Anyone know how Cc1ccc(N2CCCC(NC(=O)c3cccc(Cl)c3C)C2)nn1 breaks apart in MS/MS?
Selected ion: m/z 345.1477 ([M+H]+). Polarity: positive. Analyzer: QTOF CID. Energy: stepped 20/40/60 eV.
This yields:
345.1487,100;153.0107,56;125.0155,40;176.1187,33;122.0716,12;148.0872,10;89.0391,4;134.0715,3;194.1296,3;236.0844,2;110.0714,2;98.9998,2
Collision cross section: 182.9
